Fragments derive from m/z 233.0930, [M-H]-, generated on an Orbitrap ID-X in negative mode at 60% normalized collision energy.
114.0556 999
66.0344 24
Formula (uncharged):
C12H14N2O3
Which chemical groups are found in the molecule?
carboxylic acid; urea; benzene ring; pyrrolidine
Connectivity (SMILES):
O=C(O)C1CCCN1C(=O)Nc1ccccc1
Library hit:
1-(Phenylcarbamoyl)proline
